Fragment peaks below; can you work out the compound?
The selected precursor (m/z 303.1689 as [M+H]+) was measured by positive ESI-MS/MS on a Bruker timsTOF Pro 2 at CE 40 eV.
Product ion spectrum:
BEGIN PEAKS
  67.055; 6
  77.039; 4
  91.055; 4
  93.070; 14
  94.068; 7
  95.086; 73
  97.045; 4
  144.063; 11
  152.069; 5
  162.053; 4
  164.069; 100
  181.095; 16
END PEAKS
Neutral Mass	302.1606
Precursor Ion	C15H22F3N2O+
Fragments	181.095 C7H12F3N2+; 164.069 C7H9F3N+; 95.086 C7H11+
Formula	C15H21F3N2O
Rdbe	5
Groups	amide; secondary amine; piperidine; pyrrolidine; trifluoromethyl
Name	rac-N-{[(1R,5S)-5-(trifluoromethyl)-3-azabicyclo[3.1.0]hexan-1-yl]methyl}spiro[3.3]heptane-2-carboxamide
Smiles	O=C(NCC12CNCC1(C(F)(F)F)C2)C1CC2(CCC2)C1
